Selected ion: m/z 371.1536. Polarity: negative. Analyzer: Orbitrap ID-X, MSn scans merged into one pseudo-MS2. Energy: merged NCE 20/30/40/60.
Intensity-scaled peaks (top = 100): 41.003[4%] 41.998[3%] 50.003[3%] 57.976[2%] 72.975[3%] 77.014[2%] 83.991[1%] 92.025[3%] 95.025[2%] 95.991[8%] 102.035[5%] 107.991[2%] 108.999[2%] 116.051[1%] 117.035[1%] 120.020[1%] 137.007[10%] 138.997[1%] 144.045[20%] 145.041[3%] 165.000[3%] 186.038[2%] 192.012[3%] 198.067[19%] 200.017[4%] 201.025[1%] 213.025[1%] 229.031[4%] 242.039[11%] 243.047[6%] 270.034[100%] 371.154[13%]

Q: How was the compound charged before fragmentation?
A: [M-H]-
Q: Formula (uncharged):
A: C19H24N4O2S
Q: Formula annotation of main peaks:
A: 270.034 C13H8N3O2S-, 242.039 C12H8N3OS-, 198.067 C11H8N3O-, 102.035 C7H4N-, 95.991 C4H2NS-, 92.025 C4H2N3-, 41.998 CNO-, 41.003 C2HO-
Q: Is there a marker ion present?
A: 41.998 = cyanate
Q: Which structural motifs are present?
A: amide; thioether; benzene ring
Q: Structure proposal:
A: CC(C)N(C(=O)CSc1ccc(NC(=O)c2ccccc2)nn1)C(C)C
